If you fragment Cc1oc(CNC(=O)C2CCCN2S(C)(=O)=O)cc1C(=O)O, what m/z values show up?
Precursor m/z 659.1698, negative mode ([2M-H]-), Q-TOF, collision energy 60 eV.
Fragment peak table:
above 30% of base peak: 78.9863 [CH3O2S-] 110.0615 [C6H8NO-] 174.0233 [C6H8NO3S-] 207.1142 [C11H15N2O2-]
5-30%: 63.9626 [O2S-] 177.1032 [C10H13N2O-] 251.1039 [C12H15N2O4-]
below 5%: 108.0452 [C6H6NO-] 191.0486 [C6H11N2O3S-] 205.0991 [C11H13N2O2-] 285.0915 [C12H17N2O4S-]
CCS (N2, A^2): 242.6
